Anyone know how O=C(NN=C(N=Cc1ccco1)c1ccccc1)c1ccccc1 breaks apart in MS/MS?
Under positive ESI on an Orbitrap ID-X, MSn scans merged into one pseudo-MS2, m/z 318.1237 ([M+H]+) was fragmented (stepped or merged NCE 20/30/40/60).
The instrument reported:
> 30 %: 223.0866, 105.0333, 104.0494, 96.0442, 95.0491, 77.0385, 51.0229 | 5–30 %: 94.0286
